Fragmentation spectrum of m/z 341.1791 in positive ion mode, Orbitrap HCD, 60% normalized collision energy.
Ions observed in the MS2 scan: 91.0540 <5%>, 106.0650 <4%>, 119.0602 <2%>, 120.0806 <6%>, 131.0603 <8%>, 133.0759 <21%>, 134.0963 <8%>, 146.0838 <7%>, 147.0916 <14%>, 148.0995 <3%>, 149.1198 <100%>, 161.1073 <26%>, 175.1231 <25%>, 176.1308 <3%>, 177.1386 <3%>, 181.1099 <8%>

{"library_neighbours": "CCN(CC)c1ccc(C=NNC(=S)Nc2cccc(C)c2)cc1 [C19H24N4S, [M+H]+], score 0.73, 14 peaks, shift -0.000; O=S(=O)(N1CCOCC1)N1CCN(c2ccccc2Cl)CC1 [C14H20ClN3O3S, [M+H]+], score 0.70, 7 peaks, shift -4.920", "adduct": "[M+H]+", "formula": "C19H24N4S", "fragments": "175.1231 C11H15N2+; 161.1073 C10H13N2+; 149.1198 C10H15N+", "smiles": "CCN(CC)c1ccc(C=NNC(=S)NCc2ccccc2)cc1", "name": "4-(diethylamino)benzaldehyde N-benzylthiosemicarbazone"}
